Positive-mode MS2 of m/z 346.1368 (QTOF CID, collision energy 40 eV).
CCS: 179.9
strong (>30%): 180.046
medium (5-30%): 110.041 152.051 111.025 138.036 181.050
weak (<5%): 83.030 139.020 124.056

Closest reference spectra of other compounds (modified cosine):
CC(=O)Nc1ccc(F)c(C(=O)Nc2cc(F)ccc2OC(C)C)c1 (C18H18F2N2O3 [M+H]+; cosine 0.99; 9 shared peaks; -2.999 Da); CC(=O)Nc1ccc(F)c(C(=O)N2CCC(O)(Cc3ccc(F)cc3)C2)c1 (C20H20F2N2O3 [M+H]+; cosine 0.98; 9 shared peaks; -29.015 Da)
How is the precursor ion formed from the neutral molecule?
[M+H]+
From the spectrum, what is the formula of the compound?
C18H17F2N3O2
MS2 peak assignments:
180.046 C9H7FNO2+
double_bond_equivalents:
11
Elucidated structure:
N(C(=O)c1cc(NC(C)=O)ccc1F)c1c(F)cccc1NC1CC1
